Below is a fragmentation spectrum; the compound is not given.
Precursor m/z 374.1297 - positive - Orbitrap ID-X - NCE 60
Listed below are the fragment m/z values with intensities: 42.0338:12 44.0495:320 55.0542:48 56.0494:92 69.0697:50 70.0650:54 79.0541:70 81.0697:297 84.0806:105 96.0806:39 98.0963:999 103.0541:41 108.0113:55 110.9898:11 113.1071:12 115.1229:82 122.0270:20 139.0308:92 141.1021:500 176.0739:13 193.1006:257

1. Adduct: [M+H]+
2. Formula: C16H24ClN3O3S
3. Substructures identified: sulfonamide; urea; benzene ring; piperidine; aryl chloride
4. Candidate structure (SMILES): CS(=O)(=O)NCC1CCCCN1C(=O)NCCc1ccc(Cl)cc1
